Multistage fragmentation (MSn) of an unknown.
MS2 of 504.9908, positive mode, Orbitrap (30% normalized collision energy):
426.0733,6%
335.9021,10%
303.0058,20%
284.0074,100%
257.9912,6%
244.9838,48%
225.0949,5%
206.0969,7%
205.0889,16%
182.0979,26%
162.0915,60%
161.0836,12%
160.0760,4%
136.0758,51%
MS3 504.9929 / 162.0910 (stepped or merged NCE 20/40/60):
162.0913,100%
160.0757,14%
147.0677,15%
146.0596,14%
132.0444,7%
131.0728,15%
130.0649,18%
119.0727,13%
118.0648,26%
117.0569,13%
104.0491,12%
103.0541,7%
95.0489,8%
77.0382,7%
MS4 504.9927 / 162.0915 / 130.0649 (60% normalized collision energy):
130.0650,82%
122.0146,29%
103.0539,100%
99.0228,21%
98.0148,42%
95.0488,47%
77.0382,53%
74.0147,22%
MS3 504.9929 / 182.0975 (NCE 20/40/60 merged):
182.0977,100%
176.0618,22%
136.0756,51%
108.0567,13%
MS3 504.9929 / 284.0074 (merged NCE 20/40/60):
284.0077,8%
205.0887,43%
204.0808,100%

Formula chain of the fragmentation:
C22H20Br2FN2O+, minus C12H8Br2FN gives C10H12NO+, minus CH4O gives C9H8N+
C22H20Br2FN2O+, minus C12H7Br2N gives C10H13FNO+
C22H20Br2FN2O+, minus C7H9BrFNO gives C15H11BrN+
1. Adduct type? [M+H]+
2. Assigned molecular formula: C22H19Br2FN2O
3. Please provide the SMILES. COc1cccc(NCC(F)Cn2c3ccc(Br)cc3c3cc(Br)ccc32)c1
4. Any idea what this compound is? P7C3-A20
